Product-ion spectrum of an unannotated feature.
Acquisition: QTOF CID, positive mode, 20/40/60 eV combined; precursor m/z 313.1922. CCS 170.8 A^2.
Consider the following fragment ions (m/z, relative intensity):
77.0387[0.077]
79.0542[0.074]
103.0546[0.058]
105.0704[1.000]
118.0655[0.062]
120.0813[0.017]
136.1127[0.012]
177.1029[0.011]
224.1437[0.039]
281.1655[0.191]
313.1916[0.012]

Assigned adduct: [M+H]+. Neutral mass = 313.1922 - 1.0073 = 312.1849 Da.
Entry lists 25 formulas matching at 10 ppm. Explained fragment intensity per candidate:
C16H25FN2O3 0.0 ppm, 85%
C19H24N2O2 +3.7 ppm, 100%
C14H25ClN6 +6.4 ppm, 85%
C14H22F2N6 -7.9 ppm, 87%
C12H21FN8O +8.6 ppm, 88%
Scoring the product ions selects C19H24N2O2 (mass error +3.7 ppm, RDBE 9).
Assign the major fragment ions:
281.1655 C18H21N2O+, loss of methanol (CH4O)
118.0655 C8H8N+, loss of C11H17NO2
105.0704 C8H9+, loss of C11H16N2O2
103.0546 C8H7+, loss of C11H18N2O2
79.0542 C6H7+, loss of C13H18N2O2
77.0387 C6H5+, loss of C13H20N2O2; phenyl
Proposed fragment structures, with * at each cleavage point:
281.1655 *Cc1ccccc1CNC(=O)N(C)Cc1ccccc1C
105.0704 *Cc1ccccc1C
103.0546 *Cc1ccccc1C
Conclusion: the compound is COCc1ccccc1CNC(=O)N(C)Cc1ccccc1C, formula C19H24N2O2.
